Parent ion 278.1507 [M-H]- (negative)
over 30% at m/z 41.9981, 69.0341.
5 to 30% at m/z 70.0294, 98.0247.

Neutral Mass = 279.1583
Candidate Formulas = C12H23F2N3S (-0.4 ppm), C14H21N3O3 (-1.1 ppm), C9H22ClN7O (+1.9 ppm); 4 CHNOPSFCl formulas within 5 ppm
Formula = C14H21N3O3
Precursor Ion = C14H20N3O3-
Groups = amide; alcohol; pyridine
Smiles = CN(C)c1ccc(C(=O)NCC2(O)CCOCC2)cn1
Instrument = Orbitrap ID-X
Collision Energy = NCE 60%
